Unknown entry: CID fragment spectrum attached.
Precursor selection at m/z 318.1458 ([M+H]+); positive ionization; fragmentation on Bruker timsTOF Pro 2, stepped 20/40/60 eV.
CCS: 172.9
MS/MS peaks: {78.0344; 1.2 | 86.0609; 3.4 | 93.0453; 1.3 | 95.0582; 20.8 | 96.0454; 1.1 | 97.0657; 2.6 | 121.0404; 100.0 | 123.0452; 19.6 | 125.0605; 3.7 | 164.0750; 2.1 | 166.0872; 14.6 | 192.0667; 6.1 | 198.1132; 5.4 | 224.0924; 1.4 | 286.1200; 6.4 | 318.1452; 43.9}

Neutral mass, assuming [M+H]+: 318.1458 - 1.0073 = 317.1385 Da.
Mass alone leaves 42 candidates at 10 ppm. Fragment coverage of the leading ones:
C9H19N9O2S +0.9 ppm, 88%
C16H19N3O4 +3.1 ppm, 88%
C11H20ClN7O2 +5.7 ppm, 88%
C10H20N7O3P +6.3 ppm, 88%
C9H16FN9O3 +7.9 ppm, 89%
Tie-break: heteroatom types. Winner C16H19N3O4 (+3.1 ppm, RDBE 9); runner-up C9H16FN9O3 needs more element kinds.
Reading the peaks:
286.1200 C15H16N3O3+, loss of methanol (CH4O)
198.1132 C10H16NO3+, loss of C6H4N2O
192.0667 C10H10NO3+, loss of C6H10N2O
166.0872 C9H12NO2+, loss of C7H8N2O2
125.0605 C7H9O2+, loss of C9H11N3O2
123.0452 C7H7O2+, loss of C9H13N3O2
121.0404 C6H5N2O+, loss of C10H15NO3
86.0609 C4H8NO+, loss of C12H12N2O3
These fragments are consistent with 3-[5-(methoxymethyl)furan-2-yl]-N-(pyridin-4-yl)morpholine-4-carboxamide, C16H19N3O4 (COCc1ccc(C2COCCN2C(=O)Nc2ccncc2)o1).
Stereochemistry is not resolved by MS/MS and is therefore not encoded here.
